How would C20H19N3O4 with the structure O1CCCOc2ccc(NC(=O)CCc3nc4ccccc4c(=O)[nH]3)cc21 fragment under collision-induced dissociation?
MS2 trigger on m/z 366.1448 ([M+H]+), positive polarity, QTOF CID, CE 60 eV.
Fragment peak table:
# Tall [above 30% of base peak]
173.071
# Medium [5-30%]
92.050,120.045,130.066,132.045,155.061,201.067
# Short [below 5%]
77.039
Ion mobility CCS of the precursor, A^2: 193.7
